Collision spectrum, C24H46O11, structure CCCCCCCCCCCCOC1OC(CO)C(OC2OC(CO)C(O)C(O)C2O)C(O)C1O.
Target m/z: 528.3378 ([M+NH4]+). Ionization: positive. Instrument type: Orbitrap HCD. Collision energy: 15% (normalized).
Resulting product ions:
strong (>30%): 85.028 [C4H5O2+] 145.049 [C6H9O4+] 163.060 [C6H11O5+]
medium (5-30%): 97.028 [C5H5O2+] 127.039 [C6H7O3+] 325.114 [C12H21O10+]
weak (<5%): 91.039 [C3H7O3+] 109.028 [C6H5O2+] 289.093 [C12H17O8+] 349.260 [C18H37O6+]
